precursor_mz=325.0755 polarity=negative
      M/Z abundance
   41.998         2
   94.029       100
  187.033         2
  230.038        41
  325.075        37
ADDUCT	[M-H]-
FORMULA	C16H14N4O2S
RDBE	12
SMILES	c1ncccc1OC1CN(C(=O)c2cc(-c3cccs3)[nH]n2)C1
INSTRUMENT	Orbitrap ID-X
COLLISION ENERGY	NCE 20%
